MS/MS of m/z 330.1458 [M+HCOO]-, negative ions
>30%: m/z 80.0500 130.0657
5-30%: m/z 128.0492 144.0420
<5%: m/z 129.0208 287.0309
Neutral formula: C16H19N3O2. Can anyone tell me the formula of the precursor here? C17H20N3O4-. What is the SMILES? Cn1cccc1CNC(=O)NC1c2ccccc2CC1O. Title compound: 1-[(1R,2S)-2-hydroxy-2,3-dihydro-1H-inden-1-yl]-3-[(1-methyl-1H-pyrrol-2-yl)methyl]urea. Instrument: Bruker timsTOF Pro 2. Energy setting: 60 eV. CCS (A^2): 190.7.
